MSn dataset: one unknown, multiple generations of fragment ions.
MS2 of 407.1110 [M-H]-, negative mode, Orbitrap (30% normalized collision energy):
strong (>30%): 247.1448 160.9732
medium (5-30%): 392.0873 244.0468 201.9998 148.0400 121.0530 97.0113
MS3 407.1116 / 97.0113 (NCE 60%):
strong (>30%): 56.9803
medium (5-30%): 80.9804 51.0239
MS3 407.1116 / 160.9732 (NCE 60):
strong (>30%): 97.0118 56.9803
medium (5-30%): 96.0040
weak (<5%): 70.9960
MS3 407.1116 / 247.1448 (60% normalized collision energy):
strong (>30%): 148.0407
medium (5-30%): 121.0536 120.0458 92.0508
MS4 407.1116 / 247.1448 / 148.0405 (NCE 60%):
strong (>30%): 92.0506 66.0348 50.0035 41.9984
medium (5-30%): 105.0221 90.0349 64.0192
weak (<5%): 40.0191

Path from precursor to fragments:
C19H23N2O4S2-, minus C14H18N2O4S gives C5H5S-
C19H23N2O4S2-, minus C14H18N2O2 gives C5H5O2S2-
C19H23N2O4S2-, minus C5H4O2S2 gives C14H19N2O2-, minus C6H13N gives C8H6NO2-
Formula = C19H24N2O4S2
Smiles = s1c(C)ccc1S(=O)(=O)N1CCCC(C(=O)Nc2ccc(OC)c(C)c2)C1
